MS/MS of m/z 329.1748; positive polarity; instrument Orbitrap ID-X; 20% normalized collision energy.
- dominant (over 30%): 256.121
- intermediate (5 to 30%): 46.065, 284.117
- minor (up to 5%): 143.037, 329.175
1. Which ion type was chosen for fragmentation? [M+H]+
2. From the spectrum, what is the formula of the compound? C15H25ClN4O2
3. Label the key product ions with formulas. 284.117 C13H19ClN3O2+, 256.121 C12H19ClN3O+, 46.065 C2H8N+
4. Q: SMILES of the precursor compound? Cc1nn(CC(=O)NC(CC(C)C)C(=O)N(C)C)c(C)c1Cl
